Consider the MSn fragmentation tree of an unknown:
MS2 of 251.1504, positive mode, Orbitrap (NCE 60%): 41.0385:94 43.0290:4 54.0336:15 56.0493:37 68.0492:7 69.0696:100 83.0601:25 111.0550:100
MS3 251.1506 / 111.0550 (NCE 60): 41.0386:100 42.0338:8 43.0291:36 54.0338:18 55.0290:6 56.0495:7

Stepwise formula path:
C12H19N4O2+, minus C7H12N2O gives C5H7N2O+
{"adduct": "[M+H]+", "formula": "C12H18N4O2", "smiles": "O=C(NCc1nc(C2CC2)no1)NC1CCCC1"}
